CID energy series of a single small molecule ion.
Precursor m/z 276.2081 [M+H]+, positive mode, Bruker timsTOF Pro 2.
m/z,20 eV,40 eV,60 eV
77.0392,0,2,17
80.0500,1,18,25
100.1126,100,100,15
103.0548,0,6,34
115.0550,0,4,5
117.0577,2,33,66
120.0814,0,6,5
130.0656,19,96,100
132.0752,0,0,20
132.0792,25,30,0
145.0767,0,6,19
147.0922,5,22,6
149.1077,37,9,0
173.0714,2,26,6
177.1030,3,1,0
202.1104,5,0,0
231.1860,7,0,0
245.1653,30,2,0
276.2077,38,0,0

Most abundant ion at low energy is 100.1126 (C6H14N+); at high energy it is 130.0656 (C9H8N+).
- Annotate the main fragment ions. 245.1653 C15H21N2O+; 173.0714 C10H9N2O+; 149.1077 C9H13N2+; 147.0922 C9H11N2+; 145.0767 C9H9N2+; 130.0656 C9H8N+; 117.0577 C8H7N+; 103.0548 C8H7+
- So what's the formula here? C16H25N3O
- Proposed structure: CNC(CC(C)C)C(=O)NC(c1ccncc1)C1CC1
